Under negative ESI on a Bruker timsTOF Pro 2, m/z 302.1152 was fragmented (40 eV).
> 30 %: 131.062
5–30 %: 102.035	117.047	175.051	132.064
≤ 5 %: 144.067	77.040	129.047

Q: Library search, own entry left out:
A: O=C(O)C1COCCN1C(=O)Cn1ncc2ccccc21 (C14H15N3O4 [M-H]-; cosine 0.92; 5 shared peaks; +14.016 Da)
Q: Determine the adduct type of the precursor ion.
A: [M-H]-
Q: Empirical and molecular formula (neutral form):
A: C15H17N3O4
Q: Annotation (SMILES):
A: O=C(O)CC1CN(C(=O)Cn2ncc3ccccc32)CCO1
